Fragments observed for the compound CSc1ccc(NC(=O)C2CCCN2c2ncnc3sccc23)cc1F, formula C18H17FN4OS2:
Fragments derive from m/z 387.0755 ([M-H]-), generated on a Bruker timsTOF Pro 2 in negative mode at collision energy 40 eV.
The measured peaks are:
large: 167.9926 [C7H3FNOS-]. medium: 135.0022 [C6H3N2S-]; 141.0052 [C6H4FNS-]; 176.0289 [C8H6N3S-]; 204.0602 [C10H10N3S-]. small: 119.9902 [C6H2NS-]; 139.9982 [C6H3FNS-]; 149.0178 [C7H5N2S-]; 150.0142; 156.0288 [C7H7FNS-]; 202.0083 [C9H4N3OS-]; 387.0745 [C18H16FN4OS2-].
CCS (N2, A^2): 201.1
